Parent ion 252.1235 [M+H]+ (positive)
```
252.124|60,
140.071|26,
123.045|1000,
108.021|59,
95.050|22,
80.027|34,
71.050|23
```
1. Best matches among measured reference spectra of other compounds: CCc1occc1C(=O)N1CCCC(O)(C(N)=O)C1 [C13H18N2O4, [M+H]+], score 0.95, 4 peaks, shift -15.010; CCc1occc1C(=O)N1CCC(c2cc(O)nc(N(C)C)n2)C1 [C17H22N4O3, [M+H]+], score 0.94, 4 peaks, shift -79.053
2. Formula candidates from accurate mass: C13H17NO4 (+1.9 ppm), C8H18ClN5O2 (+5.3 ppm), C11H22FNS2 (-6.2 ppm), C14H18FNS (+7.3 ppm); 9 CHNOPSFCl formulas within 10 ppm
3. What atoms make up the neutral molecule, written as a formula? C13H17NO4
4. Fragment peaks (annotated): 123.045 C7H7O2+, 108.021 C6H4O2+, 80.027 C5H4O+
5. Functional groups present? carboxylic acid, amide, furan
6. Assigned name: 2-[3-(2-ethylfuran-3-amido)cyclobutyl]acetic acid
7. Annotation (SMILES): CCc1occc1C(=O)NC1CC(CC(=O)O)C1
8. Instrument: Bruker timsTOF Pro 2
9. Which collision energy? 20/40/60 eV combined
10. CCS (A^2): 157.3
